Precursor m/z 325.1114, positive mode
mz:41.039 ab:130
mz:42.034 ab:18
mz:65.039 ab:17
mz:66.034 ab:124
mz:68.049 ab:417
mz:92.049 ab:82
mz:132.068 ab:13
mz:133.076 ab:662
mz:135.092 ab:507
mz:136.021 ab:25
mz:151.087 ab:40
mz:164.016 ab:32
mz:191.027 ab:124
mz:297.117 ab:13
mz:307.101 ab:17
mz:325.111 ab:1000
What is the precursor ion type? [M+H]+
Assigned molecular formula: C17H16N4OS
Q: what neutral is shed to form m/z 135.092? C9H6N2OS
Rings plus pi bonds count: 12
Moieties: amide, benzene ring, thiazole, pyrimidine
Which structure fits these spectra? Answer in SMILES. Cc1cc(C(=O)Nc2nc3c(C)cccc3s2)nc(C2CC2)n1
Which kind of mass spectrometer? Orbitrap ID-X, MSn scans merged into one pseudo-MS2
Energy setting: NCE 20/40/45/60 merged
